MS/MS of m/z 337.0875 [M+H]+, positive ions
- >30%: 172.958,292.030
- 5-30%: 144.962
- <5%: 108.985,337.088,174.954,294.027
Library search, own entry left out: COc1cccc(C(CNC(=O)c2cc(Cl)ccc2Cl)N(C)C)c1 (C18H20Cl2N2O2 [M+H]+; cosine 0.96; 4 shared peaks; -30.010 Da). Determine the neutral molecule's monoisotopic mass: 336.0796. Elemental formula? C17H18Cl2N2O. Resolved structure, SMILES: CN(C)C(CNC(=O)c1cc(Cl)ccc1Cl)c1ccccc1. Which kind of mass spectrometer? Bruker timsTOF Pro 2. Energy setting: stepped 20/40/60 eV. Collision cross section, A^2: 178.7.
